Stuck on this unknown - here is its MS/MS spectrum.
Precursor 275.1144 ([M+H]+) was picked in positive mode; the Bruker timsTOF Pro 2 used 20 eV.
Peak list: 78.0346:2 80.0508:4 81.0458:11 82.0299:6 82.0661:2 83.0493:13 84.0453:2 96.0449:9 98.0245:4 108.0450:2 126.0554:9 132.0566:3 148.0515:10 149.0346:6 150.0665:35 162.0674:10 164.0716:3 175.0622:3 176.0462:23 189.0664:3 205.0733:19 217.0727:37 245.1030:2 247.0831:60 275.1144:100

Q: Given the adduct [M+H]+, what is the neutral mass? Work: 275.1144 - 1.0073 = 274.1071 Da.
Got 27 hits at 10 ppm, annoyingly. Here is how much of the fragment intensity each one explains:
C6H20ClN6O2P -1.0 ppm, 76%
C13H14N4O3 +1.9 ppm, 88%
C8H15ClN8O +5.1 ppm, 84%
Record: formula C13H14N4O3; mass accuracy +1.9 ppm; RDBE 9; chosen by fragment support.
Fragment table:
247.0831 C11H11N4O3+, loss of ethylene (C2H4)
217.0727 C10H9N4O2+, loss of C3H6O
205.0733 C9H9N4O2+, loss of C4H6O
176.0462 C8H6N3O2+, loss of C5H9NO
150.0665 C7H8N3O+, loss of C6H7NO2
83.0493 C5H7O+, loss of C8H8N4O2
81.0458 C4H5N2+, loss of C9H10N2O3
Observed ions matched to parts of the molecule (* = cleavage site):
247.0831 *N(C(=O)c1cc(Cn2cccn2)on1)C1(*)COC1
217.0727 *CCN(*)C(=O)c1cc(Cn2cccn2)on1
205.0733 *CN(*)C(=O)c1cc(Cn2cccn2)on1
176.0462 *C(=O)c1cc(Cn2cccn2)on1
Verdict: O=C(c1cc(Cn2cccn2)on1)N1CCC12COC2 (formula C13H14N4O3).
